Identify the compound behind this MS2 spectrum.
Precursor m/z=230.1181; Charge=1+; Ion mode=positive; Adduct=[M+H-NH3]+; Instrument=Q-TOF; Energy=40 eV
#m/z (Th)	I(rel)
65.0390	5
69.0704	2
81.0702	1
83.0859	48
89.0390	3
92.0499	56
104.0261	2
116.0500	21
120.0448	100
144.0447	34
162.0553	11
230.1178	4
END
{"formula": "C14H18N2O2", "smiles": "c1ccc(C(N)=O)c(NC(=O)CC2CCCC2)c1", "name": "2-(2-cyclopentylacetamido)benzamide"}
